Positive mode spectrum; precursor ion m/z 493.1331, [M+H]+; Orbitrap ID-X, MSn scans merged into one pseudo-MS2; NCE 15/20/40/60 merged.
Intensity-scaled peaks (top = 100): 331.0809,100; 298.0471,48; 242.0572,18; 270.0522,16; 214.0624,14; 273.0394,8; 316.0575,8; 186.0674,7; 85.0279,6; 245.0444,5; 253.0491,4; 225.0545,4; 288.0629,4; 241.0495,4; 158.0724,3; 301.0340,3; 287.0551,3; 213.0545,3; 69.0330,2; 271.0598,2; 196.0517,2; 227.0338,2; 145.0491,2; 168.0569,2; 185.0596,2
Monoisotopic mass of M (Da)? 492.1268. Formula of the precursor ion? C23H25O12+. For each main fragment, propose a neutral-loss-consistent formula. 331.0809 C17H15O7+; 298.0471 C16H10O6+; 270.0522 C15H10O5+. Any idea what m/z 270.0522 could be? C15H10O5+. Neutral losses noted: C6H10O5 (an anhydrohexose) to 331.0809. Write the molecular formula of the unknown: C23H24O12. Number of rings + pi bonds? 12. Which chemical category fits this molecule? Anthracenes. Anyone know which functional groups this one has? ketone; phenol; alcohol; methoxy; glycoside; benzene ring. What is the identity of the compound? 3-(beta-D-Glucopyranosyloxy)-1,7-dihydroxy-2,8-dimethoxy-6-methyl-9,10-anthracenedione. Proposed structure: COc1c(OC2OC(CO)C(O)C(O)C2O)cc2c(c1O)C(=O)c1c(cc(C)c(O)c1OC)C2=O.
